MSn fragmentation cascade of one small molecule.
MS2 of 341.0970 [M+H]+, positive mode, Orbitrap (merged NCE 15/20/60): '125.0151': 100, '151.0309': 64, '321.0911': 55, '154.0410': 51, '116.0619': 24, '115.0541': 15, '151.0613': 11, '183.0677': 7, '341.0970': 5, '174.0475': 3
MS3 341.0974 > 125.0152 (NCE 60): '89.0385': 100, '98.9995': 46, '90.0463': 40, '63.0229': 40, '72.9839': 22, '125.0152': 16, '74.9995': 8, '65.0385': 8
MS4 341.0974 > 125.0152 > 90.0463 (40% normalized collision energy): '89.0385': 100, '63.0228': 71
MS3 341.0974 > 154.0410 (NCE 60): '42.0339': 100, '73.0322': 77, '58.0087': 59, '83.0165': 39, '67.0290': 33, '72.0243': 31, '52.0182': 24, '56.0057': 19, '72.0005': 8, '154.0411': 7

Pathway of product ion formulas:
C15H16ClF2N4O+ -(C8H10F2N4O)-> C7H6Cl+ -(Cl)-> C7H6+
C15H16ClF2N4O+ -(C9H11ClFN)-> C6H5FN3O+
- Predicted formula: C15H15ClF2N4O
- Give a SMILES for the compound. Cn1ncc(NC(=O)N2CC(c3ccc(Cl)cc3)C2)c1C(F)F
